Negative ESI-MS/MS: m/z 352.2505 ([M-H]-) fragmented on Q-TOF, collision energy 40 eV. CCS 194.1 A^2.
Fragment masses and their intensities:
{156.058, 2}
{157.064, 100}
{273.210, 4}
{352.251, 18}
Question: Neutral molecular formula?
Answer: C21H31N5
Question: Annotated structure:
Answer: c1cncc(C(NCC2(N3CCCCC3)CCCCC2)c2ncc[nH]2)c1
